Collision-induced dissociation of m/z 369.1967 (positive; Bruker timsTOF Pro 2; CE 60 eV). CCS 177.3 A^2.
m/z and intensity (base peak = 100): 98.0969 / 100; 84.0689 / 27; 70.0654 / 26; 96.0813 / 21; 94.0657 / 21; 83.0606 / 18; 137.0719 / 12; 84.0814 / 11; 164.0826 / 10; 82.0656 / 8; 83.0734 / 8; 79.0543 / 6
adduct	[M+H]+
formula	C17H28N4O3S
name	1-[4-(azepane-1-sulfonyl)piperazine-1-carbonyl]cyclopentane-1-carbonitrile
smiles	N#CC1(C(=O)N2CCN(S(=O)(=O)N3CCCCCC3)CC2)CCCC1
